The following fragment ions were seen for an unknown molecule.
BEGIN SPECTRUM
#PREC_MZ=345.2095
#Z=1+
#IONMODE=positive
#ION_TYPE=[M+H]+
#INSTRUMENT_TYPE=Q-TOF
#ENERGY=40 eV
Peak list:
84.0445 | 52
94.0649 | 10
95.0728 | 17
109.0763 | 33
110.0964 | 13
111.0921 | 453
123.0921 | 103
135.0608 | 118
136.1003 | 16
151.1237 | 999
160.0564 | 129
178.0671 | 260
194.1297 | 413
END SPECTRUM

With [M+H]+ as the ion type, we get M = 345.2095 - 1.0073 = 344.2022.
Exam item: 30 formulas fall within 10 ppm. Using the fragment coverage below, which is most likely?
C16H26F2N4O2 -0.5 ppm, 85%
C19H25FN4O +2.9 ppm, 100%
C11H24N10O3 -3.1 ppm, 94%
Formula C19H25FN4O matches the most product ion signal (+2.9 ppm, 9 rings plus double bonds).
Main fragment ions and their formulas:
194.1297 C10H16N3O+, loss of C9H10FN
178.0671 C10H9FNO+, loss of C9H17N3
160.0564 C10H7FN+, loss of C9H19N3O
135.0608 C9H8F+, loss of C10H18N4O
123.0921 C7H11N2+, loss of C12H15FN2O
111.0921 C6H11N2+, loss of C13H15FN2O
84.0445 C4H6NO+, loss of C15H20FN3
Pieces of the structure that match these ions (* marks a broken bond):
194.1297 *C(=O)NC(CC)c1c(C)nn(C)c1C
178.0671 *C(=O)N1CCc2cc(F)ccc2C1
135.0608 *CCc1cc(F)ccc1C*
123.0921 *C(*)c1c(C)nn(C)c1C
The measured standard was 6-fluoro-N-[1-(1,3,5-trimethyl-1H-pyrazol-4-yl)propyl]-1,2,3,4-tetrahydroisoquinoline-2-carboxamide (C19H25FN4O), SMILES CCC(NC(=O)N1CCc2cc(F)ccc2C1)c1c(C)nn(C)c1C.
